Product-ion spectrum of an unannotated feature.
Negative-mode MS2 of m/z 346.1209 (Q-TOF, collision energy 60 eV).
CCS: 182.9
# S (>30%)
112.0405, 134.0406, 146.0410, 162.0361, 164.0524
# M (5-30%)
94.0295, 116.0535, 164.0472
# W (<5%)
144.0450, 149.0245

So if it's [M-H]-, the molecule itself is 346.1209 + 1.0073 = 347.1282 Da.
The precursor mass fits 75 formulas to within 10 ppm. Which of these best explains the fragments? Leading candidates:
C17H18FN3O4 +0.1 ppm, 100%
C13H17N9OS +1.4 ppm, 100%
C10H18FN9O2S -1.9 ppm, 100%
C14H19F2N3O5 -3.2 ppm, 100%
C10H15F2N9O3 +4.6 ppm, 100%
Candidates C17H18FN3O4 and C13H17N9OS explain the spectrum equally; C17H18FN3O4 is correct (+0.1 ppm, RDBE 10).
Can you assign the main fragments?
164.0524 C9H7FNO-, loss of C8H10N2O3
162.0361 C9H5FNO-, loss of C8H12N2O3
146.0410 C9H5FN-, loss of C8H12N2O4
144.0450 C9H6NO-, loss of C8H11FN2O3
134.0406 C8H5FN-, loss of C9H12N2O4
112.0405 C5H6NO2-, loss of C12H11FN2O2
94.0295 C5H4NO-, loss of C12H13FN2O3
Possible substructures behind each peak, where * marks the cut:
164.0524 *C1CC(=O)Nc2cc(F)ccc21
162.0361 *C1CC(=O)Nc2cc(F)ccc21
144.0450 *c1ccc2c(c1)NC(=O)CC2*
112.0405 *N1C(=O)CCCC1=O
The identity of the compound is O=C1CC(C(=O)NCCN2C(=O)CCCC2=O)c2ccc(F)cc2N1, formula C17H18FN3O4.
